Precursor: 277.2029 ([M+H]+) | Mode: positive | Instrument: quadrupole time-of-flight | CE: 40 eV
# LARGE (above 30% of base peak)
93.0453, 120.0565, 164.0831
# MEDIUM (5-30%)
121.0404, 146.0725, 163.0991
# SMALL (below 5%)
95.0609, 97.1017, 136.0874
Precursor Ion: C15H25N4O+
Formula: C15H24N4O
Groups: amide, secondary amine, pyrimidine
Smiles: N(CCNC(=O)c1ccnc(C)n1)C1CCCCCC1
Name: N-[2-(cycloheptylamino)ethyl]-2-methylpyrimidine-4-carboxamide
